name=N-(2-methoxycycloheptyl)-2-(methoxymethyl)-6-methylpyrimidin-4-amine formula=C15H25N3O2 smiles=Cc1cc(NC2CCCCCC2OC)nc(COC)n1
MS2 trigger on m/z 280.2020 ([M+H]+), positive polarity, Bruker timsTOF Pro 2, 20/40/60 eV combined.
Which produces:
strong (>30%): 280.2027
medium (5-30%): 248.1763 122.0717 154.0981 95.0857 134.0920
weak (<5%): 216.1501 135.1044 175.1221 67.0543 81.0446 95.0607 93.0700 105.0450
